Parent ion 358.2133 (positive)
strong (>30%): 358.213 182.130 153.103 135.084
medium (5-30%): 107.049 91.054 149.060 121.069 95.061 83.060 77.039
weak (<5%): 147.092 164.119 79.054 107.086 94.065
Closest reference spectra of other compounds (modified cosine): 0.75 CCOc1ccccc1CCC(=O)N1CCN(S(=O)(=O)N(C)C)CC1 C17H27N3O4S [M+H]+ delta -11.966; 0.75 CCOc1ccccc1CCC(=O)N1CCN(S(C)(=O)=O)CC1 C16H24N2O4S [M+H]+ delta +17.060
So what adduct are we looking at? [M+H]+
Which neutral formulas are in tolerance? C13H27N9OS (+0.3 ppm), C20H27N3O3 (+2.2 ppm), C16H23N9O (+9.7 ppm), C17H29ClFN5 (-9.9 ppm); 41 CHNOPSFCl formulas within 10 ppm
Assigned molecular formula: C20H27N3O3
Number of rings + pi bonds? 9
Proposed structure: CCOc1ccccc1CCC(=O)N1CC(CO)C(c2cnn(C)c2)C1
Which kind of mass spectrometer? Bruker timsTOF Pro 2
CE: 20/40/60 eV combined
Collision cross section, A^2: 191.9
